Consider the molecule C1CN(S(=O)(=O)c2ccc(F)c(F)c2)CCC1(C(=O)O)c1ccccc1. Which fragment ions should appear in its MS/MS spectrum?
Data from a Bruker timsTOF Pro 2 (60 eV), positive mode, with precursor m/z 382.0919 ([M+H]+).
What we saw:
MAJOR, > 30 % | 113.0198
MODERATE, 5–30 % | 82.0648 91.0541 103.0542 104.0492 115.0546 117.0701 128.0620 130.0676 131.0858 141.0260 158.0968 176.9819
MINOR, ≤ 5 % | 116.0623 132.0796 204.0995
